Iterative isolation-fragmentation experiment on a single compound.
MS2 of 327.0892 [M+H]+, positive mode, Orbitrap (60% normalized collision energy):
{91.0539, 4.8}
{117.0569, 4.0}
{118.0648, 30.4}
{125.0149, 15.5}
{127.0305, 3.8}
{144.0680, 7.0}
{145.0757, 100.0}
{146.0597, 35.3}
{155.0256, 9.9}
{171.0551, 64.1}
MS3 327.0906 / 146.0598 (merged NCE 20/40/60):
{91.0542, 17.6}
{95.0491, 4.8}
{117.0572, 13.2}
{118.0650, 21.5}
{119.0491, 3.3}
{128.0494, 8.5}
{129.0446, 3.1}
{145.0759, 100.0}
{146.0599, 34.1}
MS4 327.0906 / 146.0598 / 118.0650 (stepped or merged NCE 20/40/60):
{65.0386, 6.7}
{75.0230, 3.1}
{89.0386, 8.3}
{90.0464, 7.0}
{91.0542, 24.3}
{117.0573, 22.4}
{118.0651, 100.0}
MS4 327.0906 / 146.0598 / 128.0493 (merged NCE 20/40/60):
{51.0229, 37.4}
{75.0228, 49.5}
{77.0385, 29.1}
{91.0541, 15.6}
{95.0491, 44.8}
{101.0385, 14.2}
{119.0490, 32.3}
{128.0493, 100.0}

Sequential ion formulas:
C18H16ClN2O2+, minus C9H8ClNO gives C9H8NO+, minus CO gives C8H8N+
C18H16ClN2O2+, minus C9H8ClNO gives C9H8NO+, minus H2O gives C9H6N+
Formula: C18H15ClN2O2
Smiles: COc1ccc(Cl)cc1CC(=O)Nc1cncc2ccccc12
